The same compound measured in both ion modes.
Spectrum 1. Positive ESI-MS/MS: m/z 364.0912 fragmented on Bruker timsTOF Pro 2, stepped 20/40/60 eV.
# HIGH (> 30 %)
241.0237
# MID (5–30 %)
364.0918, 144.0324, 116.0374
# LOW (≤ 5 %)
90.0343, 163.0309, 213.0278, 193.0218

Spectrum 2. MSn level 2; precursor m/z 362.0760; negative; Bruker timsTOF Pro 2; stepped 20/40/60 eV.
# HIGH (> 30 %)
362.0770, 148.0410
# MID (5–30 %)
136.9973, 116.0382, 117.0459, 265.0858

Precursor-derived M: 363.0839 from 364.0912 as [M+H]+, 363.0833 from 362.0760 as [M-H]-.
{"formula": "C17H12F3N3O3", "fragments": "from the [M+H]+ precursor, 241.0237 C10H4F3N2O2+; 116.0374 C7H4N2+; 90.0343 C6H4N+", "smiles": "Cc1ccc(O)c(NC(=O)c2ccc(-c3noc(C(F)(F)F)n3)cc2)c1"}
